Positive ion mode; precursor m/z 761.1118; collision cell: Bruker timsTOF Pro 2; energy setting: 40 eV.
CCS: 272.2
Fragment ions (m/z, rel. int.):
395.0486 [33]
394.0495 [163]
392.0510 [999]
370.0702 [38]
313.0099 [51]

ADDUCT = [2M+Na]+
NEUTRAL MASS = 369.0606
FORMULA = C18H15N3O2S2
FRAGMENTS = 313.0099 C15H9N2O2S2+
RDBE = 13
SMILES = O=C(NC1CC1)c1cccc(NC(=O)c2csc(-c3cccs3)n2)c1
